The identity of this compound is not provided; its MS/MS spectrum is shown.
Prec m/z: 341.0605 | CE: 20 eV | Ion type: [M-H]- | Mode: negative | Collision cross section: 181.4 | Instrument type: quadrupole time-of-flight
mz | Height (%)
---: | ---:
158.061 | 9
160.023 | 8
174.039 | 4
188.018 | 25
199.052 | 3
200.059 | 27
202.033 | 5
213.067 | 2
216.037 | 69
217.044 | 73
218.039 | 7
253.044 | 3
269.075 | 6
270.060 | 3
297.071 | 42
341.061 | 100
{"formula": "C17H14N2O4S", "smiles": "O=C(O)c1cccc(C(=O)N(Cc2ccco2)Cc2cccs2)n1"}
